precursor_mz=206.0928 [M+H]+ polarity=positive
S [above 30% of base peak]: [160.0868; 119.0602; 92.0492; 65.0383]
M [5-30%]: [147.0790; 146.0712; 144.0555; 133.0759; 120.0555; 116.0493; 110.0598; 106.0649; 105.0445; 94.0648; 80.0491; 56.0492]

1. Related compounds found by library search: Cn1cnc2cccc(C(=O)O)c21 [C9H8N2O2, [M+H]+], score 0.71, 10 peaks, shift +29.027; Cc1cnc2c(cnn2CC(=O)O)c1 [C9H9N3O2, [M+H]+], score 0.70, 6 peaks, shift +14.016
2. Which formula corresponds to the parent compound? C10H11N3O2
3. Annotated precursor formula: C10H12N3O2+
4. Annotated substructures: carboxylic acid; pyridine; pyrazole
5. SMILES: Cc1nc2c(cc1C(=O)O)c(C)nn2C
6. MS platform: Orbitrap ID-X
7. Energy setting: 60% (normalized)
